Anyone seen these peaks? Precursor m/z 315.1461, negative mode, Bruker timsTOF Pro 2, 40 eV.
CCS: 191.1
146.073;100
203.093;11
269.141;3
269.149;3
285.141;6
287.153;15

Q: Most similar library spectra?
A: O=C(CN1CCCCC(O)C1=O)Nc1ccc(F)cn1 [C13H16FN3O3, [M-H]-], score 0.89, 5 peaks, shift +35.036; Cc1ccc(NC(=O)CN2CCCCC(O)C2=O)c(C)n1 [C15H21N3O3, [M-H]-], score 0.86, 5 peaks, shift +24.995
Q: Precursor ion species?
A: [M-H]-
Q: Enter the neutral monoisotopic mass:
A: 316.1535
Q: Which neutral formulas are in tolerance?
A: C16H20N4O3 (-0.5 ppm), C13H26F2O4S (+4.4 ppm), C8H25ClN8OS (-8.5 ppm), C11H26FN2O5P (-9.4 ppm); 37 CHNOPSFCl formulas within 10 ppm
Q: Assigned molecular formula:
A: C16H20N4O3
Q: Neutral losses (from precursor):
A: CO (carbon monoxide) to 287.153
Q: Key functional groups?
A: amide; lactam; alcohol; pyridine; imidazole
Q: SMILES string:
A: Cc1cn2cc(NC(=O)CN3CCCCC(O)C3=O)ccc2n1
